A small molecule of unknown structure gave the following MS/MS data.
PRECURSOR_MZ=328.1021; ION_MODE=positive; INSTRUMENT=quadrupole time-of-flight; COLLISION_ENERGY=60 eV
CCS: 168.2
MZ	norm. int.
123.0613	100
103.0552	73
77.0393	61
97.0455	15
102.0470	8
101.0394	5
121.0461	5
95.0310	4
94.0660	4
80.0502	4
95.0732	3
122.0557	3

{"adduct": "[M+H]+", "formula": "C15H18FNO4S", "smiles": "Cc1cc(S(=O)(=O)N2C3CCC2C(C(=O)O)C3)cc(C)c1F"}
